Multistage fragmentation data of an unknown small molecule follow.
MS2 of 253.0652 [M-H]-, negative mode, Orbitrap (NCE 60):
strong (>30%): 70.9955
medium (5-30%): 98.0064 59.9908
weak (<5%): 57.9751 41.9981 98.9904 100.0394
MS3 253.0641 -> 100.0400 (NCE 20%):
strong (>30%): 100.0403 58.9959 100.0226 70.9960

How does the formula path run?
C11H13N2O3S- -(C7H7NOS)-> C4H6NO2-
What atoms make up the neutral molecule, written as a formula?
C11H14N2O3S
Inferred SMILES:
Cc1ncsc1C(=O)N1CCCCC1C(=O)O
